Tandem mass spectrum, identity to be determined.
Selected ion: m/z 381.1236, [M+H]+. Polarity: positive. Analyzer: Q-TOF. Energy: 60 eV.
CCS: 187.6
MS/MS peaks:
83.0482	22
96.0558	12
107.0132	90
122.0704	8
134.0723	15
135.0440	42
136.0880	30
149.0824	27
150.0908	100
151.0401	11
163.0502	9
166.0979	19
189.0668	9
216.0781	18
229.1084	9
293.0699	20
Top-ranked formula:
C16H20N4O5S
Write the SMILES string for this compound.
COCc1nc2n(n1)CCCC2NS(=O)(=O)c1ccc2c(c1)OCCO2
